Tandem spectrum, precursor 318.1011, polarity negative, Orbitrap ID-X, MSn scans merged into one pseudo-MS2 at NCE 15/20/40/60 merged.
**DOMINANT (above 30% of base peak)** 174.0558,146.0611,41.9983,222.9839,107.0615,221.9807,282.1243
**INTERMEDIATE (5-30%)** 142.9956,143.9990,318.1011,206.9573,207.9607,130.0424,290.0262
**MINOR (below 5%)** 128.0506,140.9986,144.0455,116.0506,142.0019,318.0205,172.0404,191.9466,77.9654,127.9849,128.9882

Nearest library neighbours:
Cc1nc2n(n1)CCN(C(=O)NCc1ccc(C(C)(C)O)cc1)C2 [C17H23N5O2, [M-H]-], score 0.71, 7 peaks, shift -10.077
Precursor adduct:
[M+Cl]-
Q: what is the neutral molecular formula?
C16H17N3O2
Determine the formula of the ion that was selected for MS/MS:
C16H17ClN3O2-
Major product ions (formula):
282.1243 C16H16N3O2-, 174.0558 C10H8NO2-, 146.0611 C9H8NO-, 107.0615 C6H7N2-, 41.9983 CNO-
Which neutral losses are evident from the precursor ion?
ClH (hydrogen chloride) to 282.1243
What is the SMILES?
Cc1cnccc1NC(=O)NC1c2ccccc2CC1O
